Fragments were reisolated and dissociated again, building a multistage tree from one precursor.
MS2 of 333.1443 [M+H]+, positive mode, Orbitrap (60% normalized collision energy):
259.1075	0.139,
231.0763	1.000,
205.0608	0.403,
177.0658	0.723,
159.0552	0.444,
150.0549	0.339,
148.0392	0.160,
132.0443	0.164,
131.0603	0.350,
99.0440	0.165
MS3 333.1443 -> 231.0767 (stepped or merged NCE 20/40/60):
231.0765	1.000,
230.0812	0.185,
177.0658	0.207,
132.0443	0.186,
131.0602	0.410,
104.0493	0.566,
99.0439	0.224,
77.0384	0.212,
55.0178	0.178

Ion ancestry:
C17H21N2O5+ -(C5H10O2)-> C12H11N2O3+
Formula: C17H20N2O5
Smiles: C(C)C(C(=O)OCC)c1cc2n(c(=O)c1C#N)CCC21OCCO1
